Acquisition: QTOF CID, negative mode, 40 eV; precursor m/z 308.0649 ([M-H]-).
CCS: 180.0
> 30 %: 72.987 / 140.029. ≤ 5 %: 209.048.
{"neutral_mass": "309.0718", "formula": "C12H15N5OS2", "precursor_ion": "C12H14N5OS2-", "fragments": "140.029 C5H6N3S-", "smiles": "Cc1nc(C)c(CNC(=O)Nc2nnc(C3CC3)s2)s1"}
